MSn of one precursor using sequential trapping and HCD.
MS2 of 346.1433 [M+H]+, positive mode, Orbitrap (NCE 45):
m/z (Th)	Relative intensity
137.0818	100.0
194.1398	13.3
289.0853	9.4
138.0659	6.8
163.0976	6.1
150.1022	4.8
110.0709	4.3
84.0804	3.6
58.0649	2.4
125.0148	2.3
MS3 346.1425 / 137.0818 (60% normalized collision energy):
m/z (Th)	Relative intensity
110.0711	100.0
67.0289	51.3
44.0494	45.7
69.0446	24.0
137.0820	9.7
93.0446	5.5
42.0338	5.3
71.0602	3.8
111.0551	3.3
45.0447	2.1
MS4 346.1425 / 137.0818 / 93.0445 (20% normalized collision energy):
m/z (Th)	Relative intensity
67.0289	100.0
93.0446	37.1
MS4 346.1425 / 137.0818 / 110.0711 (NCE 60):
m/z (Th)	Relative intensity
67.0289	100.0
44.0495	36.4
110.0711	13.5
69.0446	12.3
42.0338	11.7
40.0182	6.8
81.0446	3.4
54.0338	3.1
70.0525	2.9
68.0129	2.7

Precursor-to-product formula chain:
C17H21ClN5O+, minus C11H12ClNO gives C6H9N4+, minus CH4N2 gives C5H5N2+
C17H21ClN5O+, minus C11H12ClNO gives C6H9N4+, minus CHN gives C5H8N3+
formula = C17H20ClN5O
smiles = CN1CCN(c2cc(NC(=O)Cc3ccc(Cl)cc3)ncn2)CC1
